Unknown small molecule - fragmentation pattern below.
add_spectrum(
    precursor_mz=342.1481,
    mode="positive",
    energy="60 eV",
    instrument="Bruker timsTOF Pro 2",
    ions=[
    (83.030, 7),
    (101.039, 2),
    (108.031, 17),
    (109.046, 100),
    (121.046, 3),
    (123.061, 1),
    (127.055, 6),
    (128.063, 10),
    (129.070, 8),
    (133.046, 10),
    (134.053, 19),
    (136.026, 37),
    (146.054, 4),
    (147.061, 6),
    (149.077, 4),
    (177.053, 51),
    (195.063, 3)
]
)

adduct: [M+H]+
formula: C16H16FN7O
smiles: Cc1nc(C(=O)N2CCCC2c2cccc(F)c2)nn1-c1nnc[nH]1
